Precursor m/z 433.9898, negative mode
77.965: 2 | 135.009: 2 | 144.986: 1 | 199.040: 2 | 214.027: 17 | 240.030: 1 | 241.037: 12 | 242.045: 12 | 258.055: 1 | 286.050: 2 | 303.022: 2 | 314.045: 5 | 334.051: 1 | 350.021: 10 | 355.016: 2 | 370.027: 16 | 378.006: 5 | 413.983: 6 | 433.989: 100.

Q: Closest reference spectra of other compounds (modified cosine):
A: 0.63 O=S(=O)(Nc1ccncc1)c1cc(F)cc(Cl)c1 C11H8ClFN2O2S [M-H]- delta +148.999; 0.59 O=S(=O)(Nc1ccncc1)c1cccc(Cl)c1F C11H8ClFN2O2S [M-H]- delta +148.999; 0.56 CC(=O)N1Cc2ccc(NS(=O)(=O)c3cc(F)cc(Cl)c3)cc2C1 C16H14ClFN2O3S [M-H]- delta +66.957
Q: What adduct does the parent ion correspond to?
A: [M-H]-
Q: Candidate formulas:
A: C19H11ClFNO6S (-2.0 ppm), C12H10F5N3O5S2 (-2.6 ppm), C18H4Cl2FN9 (+4.6 ppm), C10H11ClF5NO10 (-4.8 ppm); 145 CHNOPSFCl formulas within 5 ppm
Q: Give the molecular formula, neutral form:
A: C19H11ClFNO6S
Q: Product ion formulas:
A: 413.983 C19H9ClNO6S-, 378.006 C19H8NO6S-
Q: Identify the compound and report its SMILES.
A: O=c1c2c(O)cccc2oc2cc(NS(=O)(=O)c3cccc(Cl)c3F)cc(O)c12
Q: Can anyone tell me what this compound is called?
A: PGAM1-IN-1
Q: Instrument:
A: Orbitrap ID-X
Q: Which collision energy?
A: merged NCE 20/45/60
